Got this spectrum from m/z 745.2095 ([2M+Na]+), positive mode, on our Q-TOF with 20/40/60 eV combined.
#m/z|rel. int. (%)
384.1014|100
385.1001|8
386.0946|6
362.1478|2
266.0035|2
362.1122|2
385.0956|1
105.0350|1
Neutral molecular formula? C17H19N3O4S. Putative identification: 1-benzoyl-N-[(2-methoxypyridin-4-yl)methyl]azetidine-3-sulfonamide. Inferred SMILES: COc1cc(CNS(=O)(=O)C2CN(C(=O)c3ccccc3)C2)ccn1.
